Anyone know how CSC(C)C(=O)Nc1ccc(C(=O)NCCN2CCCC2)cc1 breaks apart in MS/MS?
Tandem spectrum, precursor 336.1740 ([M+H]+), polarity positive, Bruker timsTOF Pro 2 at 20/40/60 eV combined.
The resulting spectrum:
#Peak m/z|abundance
120.045|0.50
146.061|0.10
162.080|0.22
163.086|0.17
189.103|0.20
217.098|0.41
222.059|0.17
265.101|1.00
336.174|0.84
Ion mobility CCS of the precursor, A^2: 192.5
